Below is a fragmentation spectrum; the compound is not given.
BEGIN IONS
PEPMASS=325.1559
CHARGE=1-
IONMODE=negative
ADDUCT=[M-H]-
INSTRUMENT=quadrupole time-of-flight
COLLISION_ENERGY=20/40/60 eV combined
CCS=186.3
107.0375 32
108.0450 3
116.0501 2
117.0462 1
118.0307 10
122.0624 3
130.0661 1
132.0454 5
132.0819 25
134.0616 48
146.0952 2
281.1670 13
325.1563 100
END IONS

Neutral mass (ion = [M-H]-): 325.1559 + 1.0073 = 326.1632 Da.
41 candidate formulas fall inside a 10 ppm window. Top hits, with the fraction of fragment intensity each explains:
C19H22N2O3 +0.4 ppm, 100%
C16H23FN2O4 -3.1 ppm, 100%
C13H23N6O2P +3.6 ppm, 100%
C12H19FN8O2 +5.1 ppm, 100%
Coverage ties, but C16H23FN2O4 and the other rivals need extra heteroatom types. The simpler C19H22N2O3 is right (+0.4 ppm; RDBE 10).
Major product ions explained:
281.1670 C18H21N2O-, loss of carbon dioxide (CO2)
134.0616 C8H8NO-, loss of C11H13NO2
132.0819 C9H10N-, loss of C10H11NO3
118.0307 C7H4NO-, loss of C12H17NO2
107.0375 C6H5NO-, loss of C13H16NO2
Assign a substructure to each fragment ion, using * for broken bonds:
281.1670 *c1ccccc1CN1CCN(c2ccccc2OC)CC1
118.0307 *N(*)c1ccccc1OC
With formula C19H22N2O3, the structure that explains the spectrum is COc1ccccc1N1CCN(Cc2ccccc2C(=O)O)CC1.
